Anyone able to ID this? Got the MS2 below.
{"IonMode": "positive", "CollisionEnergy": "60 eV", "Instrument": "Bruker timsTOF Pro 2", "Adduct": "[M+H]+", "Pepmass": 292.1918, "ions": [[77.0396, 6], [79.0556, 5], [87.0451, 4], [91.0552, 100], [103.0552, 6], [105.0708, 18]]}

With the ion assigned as [M+H]+, the free molecule has mass 292.1918 - 1.0073 = 291.1845.
Mass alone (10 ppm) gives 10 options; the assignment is C17H25NO3, error +3.7 ppm, RDBE 6.
Identify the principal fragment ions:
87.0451 C4H7O2+, loss of C13H19NO
79.0556 C6H7+, loss of C11H19NO3
77.0396 C6H5+, loss of C11H21NO3; phenyl
Give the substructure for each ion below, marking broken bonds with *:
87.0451 *C1COCCO1
79.0556 *c1ccccc1
77.0396 *c1ccccc1
Spectrum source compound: CCC(CC)(CNC(=O)C1COCCO1)c1ccccc1, C17H25NO3.
Some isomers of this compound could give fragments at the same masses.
